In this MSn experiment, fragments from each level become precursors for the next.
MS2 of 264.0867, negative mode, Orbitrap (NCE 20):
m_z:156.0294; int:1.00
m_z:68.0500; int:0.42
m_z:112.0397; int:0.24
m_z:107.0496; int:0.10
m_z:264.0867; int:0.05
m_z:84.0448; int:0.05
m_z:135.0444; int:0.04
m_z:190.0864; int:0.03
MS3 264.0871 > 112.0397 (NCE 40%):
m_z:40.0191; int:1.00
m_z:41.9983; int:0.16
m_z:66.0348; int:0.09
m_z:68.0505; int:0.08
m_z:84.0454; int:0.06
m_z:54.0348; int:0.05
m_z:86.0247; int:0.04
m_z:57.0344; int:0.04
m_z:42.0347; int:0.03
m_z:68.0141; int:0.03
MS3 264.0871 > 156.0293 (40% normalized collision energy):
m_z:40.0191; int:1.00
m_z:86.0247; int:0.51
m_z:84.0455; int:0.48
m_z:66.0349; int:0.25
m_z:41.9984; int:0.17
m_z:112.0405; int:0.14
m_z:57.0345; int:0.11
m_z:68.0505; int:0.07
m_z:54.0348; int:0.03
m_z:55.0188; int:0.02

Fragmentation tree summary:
C13H14NO5- -(C8H8O3)-> C5H6NO2-
C13H14NO5- -(C7H8O)-> C6H6NO4-
ADDUCT: [M-H]-
FORMULA: C13H15NO5
SMILES: O=C(O)C1COCCN1C(=O)OCc1ccccc1
